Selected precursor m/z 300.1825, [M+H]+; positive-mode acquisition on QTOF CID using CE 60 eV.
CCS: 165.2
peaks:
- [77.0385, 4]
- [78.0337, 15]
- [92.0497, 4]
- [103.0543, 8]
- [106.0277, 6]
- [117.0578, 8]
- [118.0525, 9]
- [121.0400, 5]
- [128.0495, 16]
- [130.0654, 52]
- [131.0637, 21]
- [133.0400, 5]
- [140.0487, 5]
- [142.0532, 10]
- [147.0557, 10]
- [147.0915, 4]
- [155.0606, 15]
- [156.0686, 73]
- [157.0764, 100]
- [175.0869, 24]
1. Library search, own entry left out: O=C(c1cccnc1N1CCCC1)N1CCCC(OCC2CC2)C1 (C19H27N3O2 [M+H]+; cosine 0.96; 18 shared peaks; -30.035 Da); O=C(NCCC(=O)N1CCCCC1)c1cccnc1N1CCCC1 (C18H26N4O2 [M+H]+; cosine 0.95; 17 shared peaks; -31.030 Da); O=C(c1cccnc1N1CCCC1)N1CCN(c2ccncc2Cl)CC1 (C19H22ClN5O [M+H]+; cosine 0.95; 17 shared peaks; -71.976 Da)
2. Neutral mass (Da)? 299.1746
3. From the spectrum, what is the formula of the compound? C16H21N5O
4. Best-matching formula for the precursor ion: C16H22N5O+
5. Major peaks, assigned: 157.0764 C10H9N2+, 156.0686 C10H8N2+, 130.0654 C9H8N+
6. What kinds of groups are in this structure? amide, pyridine, pyrrolidine, imidazole
7. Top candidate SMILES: n1cccc(C(=O)NCCCn2ccnc2)c1N1CCCC1
